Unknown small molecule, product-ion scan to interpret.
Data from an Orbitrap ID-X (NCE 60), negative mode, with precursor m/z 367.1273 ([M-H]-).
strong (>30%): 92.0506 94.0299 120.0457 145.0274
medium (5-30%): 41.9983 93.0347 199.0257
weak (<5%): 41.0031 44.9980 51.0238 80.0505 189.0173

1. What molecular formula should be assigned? C18H19F3N2O3
2. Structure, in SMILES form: COCCn1cc(C(=O)NC(C)c2cccc(C(F)(F)F)c2)ccc1=O
